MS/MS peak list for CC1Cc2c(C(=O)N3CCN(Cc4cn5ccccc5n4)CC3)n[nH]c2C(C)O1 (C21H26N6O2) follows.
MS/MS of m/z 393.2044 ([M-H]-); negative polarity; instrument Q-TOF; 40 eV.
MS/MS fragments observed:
107.0608 [106] C6H7N2-; 349.1800 [999] C19H21N6O-; 350.1779 [121]
CCS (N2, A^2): 204.5
